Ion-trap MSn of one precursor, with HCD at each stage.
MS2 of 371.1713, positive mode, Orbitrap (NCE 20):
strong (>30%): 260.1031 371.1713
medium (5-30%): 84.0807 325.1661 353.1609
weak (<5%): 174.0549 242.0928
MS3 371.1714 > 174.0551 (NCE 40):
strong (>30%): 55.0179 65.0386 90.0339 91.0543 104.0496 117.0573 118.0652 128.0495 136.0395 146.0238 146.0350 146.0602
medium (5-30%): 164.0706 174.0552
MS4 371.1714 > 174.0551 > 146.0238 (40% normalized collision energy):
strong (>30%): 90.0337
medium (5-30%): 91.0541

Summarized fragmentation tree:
C19H23N4O4+ -(C9H15N3O2)-> C10H8NO2+ -(C2H4)-> C8H4NO2+
ADDUCT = [M+H]+
FORMULA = C19H22N4O4
SMILES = C(=O)(CCn1ccnc1)Nc1cccc(C(=O)N2CCCCC2C(=O)O)c1
